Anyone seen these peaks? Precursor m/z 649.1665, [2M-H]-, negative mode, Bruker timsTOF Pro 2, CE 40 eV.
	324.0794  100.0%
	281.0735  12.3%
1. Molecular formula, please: C14H13F2N3O4
